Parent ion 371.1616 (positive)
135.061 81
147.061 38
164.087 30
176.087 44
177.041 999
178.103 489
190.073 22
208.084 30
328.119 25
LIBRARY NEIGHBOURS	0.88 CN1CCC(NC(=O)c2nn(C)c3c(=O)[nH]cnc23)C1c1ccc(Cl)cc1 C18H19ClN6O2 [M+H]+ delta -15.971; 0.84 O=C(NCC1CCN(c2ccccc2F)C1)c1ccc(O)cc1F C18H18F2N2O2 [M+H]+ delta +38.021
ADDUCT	[M+H]+
CANDIDATE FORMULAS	C18H19FN6O2 (-2.8 ppm), C12H24ClFN6O4 (+3.1 ppm), C23H27ClS (+5.7 ppm), C17H24ClFN4O2 (-7.7 ppm), C14H27FN2O6S (-8.3 ppm); 86 CHNOPSFCl formulas within 10 ppm
FORMULA	C18H19FN6O2
FRAGMENTS	178.103 C11H13FN+; 177.041 C7H5N4O2+; 176.087 C11H11FN+; 147.061 C10H8F+; 135.061 C9H8F+
GROUPS	amide; tertiary amine; benzene ring; pyrrolidine; pyrazole; pyrimidine; aryl fluoride
SMILES	c1(F)ccc(C2C(NC(=O)c3nn(C)c4c(=O)[nH]cnc34)CCN2C)cc1
INSTRUMENT	Bruker timsTOF Pro 2
COLLISION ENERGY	40 eV
CCS	191.1
